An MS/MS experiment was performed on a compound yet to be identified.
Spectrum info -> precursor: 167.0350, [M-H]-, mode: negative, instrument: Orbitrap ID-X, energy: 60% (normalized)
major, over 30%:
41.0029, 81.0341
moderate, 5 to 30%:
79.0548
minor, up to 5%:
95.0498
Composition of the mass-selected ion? C8H7O4-. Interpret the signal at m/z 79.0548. C6H7-. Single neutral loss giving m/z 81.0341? C3H2O3. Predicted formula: C8H8O4. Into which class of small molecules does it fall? Organic acids and derivatives / Carboxylic acids and derivatives. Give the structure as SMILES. Cc1cc(=O)oc(C)c1C(=O)O.
